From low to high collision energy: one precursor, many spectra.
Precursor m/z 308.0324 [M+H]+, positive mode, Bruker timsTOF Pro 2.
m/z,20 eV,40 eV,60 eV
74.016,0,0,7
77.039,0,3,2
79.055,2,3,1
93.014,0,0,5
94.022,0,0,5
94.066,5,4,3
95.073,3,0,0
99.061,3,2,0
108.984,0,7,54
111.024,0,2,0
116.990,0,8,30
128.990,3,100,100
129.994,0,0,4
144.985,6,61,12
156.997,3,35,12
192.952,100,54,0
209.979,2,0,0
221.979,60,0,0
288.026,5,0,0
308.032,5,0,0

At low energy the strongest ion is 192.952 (C6H3ClFO2S+), but at high energy 128.990 (C6H3ClF+) outgrows it.
Question: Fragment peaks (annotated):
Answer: 221.979 C7H6ClFNO2S+; 192.952 C6H3ClFO2S+; 128.990 C6H3ClF+; 108.984 C6H2Cl+
Question: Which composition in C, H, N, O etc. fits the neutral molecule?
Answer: C12H12ClF2NO2S
Question: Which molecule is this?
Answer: (1R,5S,6R)-3-(2-chloro-4-fluorobenzenesulfonyl)-6-(fluoromethyl)-3-azabicyclo[3.1.0]hexane
Question: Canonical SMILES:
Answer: O=S(=O)(c1ccc(F)cc1Cl)N1CC2C(CF)C2C1
